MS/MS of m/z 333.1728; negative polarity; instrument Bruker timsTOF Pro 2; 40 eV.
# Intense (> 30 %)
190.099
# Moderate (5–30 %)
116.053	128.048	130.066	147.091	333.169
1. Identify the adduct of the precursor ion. [M-H]-
2. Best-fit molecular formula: C20H22N4O
3. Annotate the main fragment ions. 190.099 C10H12N3O-, 147.091 C9H11N2-, 130.066 C9H8N-
4. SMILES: c1(NCC2CC2)ccc(C(=O)NCCc2c[nH]c3ccccc23)cn1
